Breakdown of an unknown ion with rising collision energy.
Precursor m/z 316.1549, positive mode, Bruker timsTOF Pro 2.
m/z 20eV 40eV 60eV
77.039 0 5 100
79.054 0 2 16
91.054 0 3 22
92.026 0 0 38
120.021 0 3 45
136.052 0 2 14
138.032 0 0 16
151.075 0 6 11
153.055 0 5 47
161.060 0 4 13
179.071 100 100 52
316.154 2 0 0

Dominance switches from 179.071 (C10H11O3+) to 77.039 (C6H5+) across the collision energy range.
ADDUCT: [M+H]+
FRAGMENTS: 179.071 C10H11O3+, 161.060 C10H9O2+, 153.055 C8H9O3+, 151.075 C9H11O2+, 138.032 C7H6O3+, 136.052 C8H8O2+, 120.021 C7H4O2+, 92.026 C6H4O+
FORMULA: C18H21NO4
SMILES: COc1cc(CNCc2ccccc2CO)cc2c1OCCO2
